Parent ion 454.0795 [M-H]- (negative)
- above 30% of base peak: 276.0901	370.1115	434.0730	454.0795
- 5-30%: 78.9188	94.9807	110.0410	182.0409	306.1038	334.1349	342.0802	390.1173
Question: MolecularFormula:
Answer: C20H20ClF2N3O3S
Question: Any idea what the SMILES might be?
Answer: O=C(c1cc(S(=O)(=O)Nc2ccccc2F)c(F)cc1Cl)N1CCN2CCCC2C1
Question: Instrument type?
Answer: Orbitrap ID-X
Question: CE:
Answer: NCE 45
